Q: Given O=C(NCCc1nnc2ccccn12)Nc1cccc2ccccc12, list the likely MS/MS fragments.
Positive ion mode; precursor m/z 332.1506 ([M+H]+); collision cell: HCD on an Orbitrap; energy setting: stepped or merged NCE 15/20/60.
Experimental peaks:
189.0770 : 100%
146.0710 : 27%
133.0632 : 25%
332.1497 : 21%
163.0977 : 20%
93.0444 : 15%
134.0710 : 12%
94.0522 : 4%
